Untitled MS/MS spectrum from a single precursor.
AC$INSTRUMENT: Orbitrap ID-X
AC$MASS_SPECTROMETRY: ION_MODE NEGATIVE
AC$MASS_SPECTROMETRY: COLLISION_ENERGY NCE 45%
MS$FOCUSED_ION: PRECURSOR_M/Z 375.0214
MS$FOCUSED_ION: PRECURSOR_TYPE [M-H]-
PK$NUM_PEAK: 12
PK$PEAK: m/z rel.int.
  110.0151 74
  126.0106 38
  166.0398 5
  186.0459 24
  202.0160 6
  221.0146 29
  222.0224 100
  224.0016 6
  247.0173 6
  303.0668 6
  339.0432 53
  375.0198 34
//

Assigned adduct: [M-H]-. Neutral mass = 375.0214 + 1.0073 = 376.0287 Da.
Elemental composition C17H11Cl2FN4O (-1.9 ppm, RDBE 13), picked from 103 formulas within 5 ppm.
The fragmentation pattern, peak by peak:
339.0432 C17H9ClFN4O-, loss of hydrogen chloride (ClH)
303.0668 C17H8FN4O-, loss of Cl2H2
222.0224 C10H6ClFN3-, loss of C7H4ClNO
186.0459 C10H5FN3-, loss of C7H5Cl2NO
110.0151 C4HFN3-, loss of C13H9Cl2NO
Give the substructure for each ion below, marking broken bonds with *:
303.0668 *c1ncc(F)c(Nc2ccc(C(=O)Nc3ccccc3*)cc2)n1
222.0224 *c1ccc(Nc2nc(Cl)ncc2F)cc1
186.0459 *c1ccc(Nc2nc(*)ncc2F)cc1
110.0151 *Nc1nc(*)ncc1F
The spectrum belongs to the C17H11Cl2FN4O compound O=C(Nc1ccccc1Cl)c1ccc(Nc2nc(Cl)ncc2F)cc1.
